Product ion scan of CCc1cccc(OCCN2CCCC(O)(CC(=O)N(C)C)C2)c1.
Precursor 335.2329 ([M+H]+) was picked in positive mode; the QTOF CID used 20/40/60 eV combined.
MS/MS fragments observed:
335.2335	100
317.2228	59
290.1754	4
272.1646	10
248.1646	4
244.1700	80
178.1232	6
152.1073	8
150.0926	3
149.0966	5
126.0917	5
123.1043	17
122.0967	14
121.0651	9
108.0809	13
95.0730	26
94.0654	10
80.0504	5
77.0385	3
72.0444	6
